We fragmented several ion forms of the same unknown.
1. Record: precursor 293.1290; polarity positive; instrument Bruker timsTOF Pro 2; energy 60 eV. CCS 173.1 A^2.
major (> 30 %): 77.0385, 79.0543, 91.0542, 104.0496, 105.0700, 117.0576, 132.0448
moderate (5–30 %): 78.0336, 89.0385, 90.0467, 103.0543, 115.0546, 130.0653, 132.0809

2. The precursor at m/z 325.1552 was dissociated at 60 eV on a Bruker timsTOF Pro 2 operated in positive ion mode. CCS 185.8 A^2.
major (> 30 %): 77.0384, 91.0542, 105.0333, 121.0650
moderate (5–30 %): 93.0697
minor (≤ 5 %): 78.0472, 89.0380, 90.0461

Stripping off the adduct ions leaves 324.1479 from 293.1290 as [M+H-CH3OH]+, 324.1479 from 325.1552 as [M+H]+.
formula: C19H20N2O3
fragments: from the [M+H-CH3OH]+ precursor, 105.0700 C8H9+, 103.0543 C8H7+, 91.0542 C7H7+, 79.0543 C6H7+, 77.0385 C6H5+
smiles: COC(c1ccccc1)c1nnc(COc2cc(C)cc(C)c2)o1
